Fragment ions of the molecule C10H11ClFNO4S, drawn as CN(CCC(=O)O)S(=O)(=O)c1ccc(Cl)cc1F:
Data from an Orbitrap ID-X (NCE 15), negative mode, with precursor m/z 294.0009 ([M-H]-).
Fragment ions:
mz=174.962 int=4
mz=219.983 int=7
mz=221.979 int=100
mz=273.994 int=7
mz=294.000 int=9
